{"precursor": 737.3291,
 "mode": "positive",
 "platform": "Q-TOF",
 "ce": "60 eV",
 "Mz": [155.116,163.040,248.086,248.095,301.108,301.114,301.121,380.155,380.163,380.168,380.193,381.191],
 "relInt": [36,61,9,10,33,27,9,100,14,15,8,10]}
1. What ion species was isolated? [2M+Na]+
2. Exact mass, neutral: 357.1689
3. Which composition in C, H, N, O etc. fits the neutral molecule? C19H23N3O4
4. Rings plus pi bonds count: 10
5. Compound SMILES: Cc1nn(C)c(C)c1C1OCCC1NC(=O)c1cccc2c1OCCO2
